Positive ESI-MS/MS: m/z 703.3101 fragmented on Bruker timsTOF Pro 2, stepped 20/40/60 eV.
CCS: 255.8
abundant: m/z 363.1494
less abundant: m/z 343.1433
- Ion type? [2M+Na]+
- Computed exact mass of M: 340.1598
- Identify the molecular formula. C17H22F2N2O3
- Which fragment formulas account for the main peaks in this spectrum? 343.1433 C17H21FN2NaO3+
